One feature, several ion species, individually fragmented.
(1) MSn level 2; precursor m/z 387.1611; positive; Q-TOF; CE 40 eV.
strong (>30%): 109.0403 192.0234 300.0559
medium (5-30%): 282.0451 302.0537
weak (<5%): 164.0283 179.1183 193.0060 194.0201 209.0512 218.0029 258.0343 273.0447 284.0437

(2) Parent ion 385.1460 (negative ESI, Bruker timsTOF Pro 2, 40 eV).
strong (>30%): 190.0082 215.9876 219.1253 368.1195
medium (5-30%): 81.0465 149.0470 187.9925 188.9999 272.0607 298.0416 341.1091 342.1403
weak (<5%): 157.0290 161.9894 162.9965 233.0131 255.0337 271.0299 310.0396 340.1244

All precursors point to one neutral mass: 386.1538 from 387.1611 as [M+H]+, 386.1533 from 385.1460 as [M-H]-.
1. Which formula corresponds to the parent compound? C18H22N6O2S
2. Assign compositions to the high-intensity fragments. from the [M-H]- precursor, 368.1195 C18H18N5O2S-; 342.1403 C17H20N5OS-; 341.1091 C17H17N4O2S-; 215.9876 C9H2N3O2S-; 190.0082 C8H4N3OS-
3. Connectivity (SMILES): CCC(CC)n1nc(C)cc1C(=O)Nc1nc(-c2c[nH]c(C(N)=O)c2)cs1
